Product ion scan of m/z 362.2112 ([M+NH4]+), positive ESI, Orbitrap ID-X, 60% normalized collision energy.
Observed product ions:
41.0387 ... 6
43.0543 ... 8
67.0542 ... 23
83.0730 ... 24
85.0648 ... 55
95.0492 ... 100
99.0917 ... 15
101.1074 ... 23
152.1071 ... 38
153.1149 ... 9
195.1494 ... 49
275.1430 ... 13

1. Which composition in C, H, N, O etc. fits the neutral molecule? C16H28N2O4S
2. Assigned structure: CC(C)C(=O)N1CCCN(C(=O)C2(S(C)(=O)=O)CCCC2)CC1
